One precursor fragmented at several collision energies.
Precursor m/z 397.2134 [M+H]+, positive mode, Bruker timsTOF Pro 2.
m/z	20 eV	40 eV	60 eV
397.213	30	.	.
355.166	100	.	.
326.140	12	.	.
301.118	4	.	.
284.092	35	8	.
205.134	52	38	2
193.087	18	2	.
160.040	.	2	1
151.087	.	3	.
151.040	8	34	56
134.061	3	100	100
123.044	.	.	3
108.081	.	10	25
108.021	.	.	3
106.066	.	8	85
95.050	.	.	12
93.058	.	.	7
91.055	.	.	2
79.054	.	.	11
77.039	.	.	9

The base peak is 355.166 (C20H23N2O4+) when the collision energy is low and 134.061 (C8H8NO+) when it is high.
Determine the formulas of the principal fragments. 355.166 C20H23N2O4+, 326.140 C19H20NO4+, 284.092 C16H14NO4+, 205.134 C12H17N2O+, 193.087 C11H13O3+, 151.040 C8H7O3+, 134.061 C8H8NO+, 108.081 C7H10N+
Molecular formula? C23H28N2O4
Propose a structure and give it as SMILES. COc1ccc(C(=O)Nc2cc(C(=O)NCC3CC3)ccc2C)c(OC(C)C)c1
